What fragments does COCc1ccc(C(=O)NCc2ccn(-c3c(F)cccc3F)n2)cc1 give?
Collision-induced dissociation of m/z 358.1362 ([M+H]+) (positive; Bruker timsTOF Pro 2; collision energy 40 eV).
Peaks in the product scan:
149.060|100 (C9H9O2+)
193.058|51 (C10H7F2N2+)
89.039|38 (C7H5+)
121.065|6 (C8H9O+)
153.039|5
140.031|5
166.047|3
173.052|2
